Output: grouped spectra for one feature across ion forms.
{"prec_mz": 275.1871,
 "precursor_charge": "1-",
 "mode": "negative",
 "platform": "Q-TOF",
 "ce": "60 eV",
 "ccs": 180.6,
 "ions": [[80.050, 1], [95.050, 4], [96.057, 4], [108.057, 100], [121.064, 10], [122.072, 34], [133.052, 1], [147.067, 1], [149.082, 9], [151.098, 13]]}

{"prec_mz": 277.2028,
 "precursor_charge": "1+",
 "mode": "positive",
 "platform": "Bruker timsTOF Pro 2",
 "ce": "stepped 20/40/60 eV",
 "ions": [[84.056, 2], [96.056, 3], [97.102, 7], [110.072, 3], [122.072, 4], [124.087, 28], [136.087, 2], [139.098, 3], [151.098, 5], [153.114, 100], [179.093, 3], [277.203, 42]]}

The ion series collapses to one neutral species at 276.1944 from 275.1871 as [M-H]-, 276.1955 from 277.2028 as [M+H]+.
Formula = C15H24N4O
Fragments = from the [M-H]- precursor, 151.098 C7H11N4-, 149.082 C7H9N4-, 122.072 C6H8N3-, 121.064 C8H9O-, 108.057 C5H6N3-
Smiles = Cc1nc(C2CCN(C(=O)C3CC3CC(C)C)C2)n[nH]1
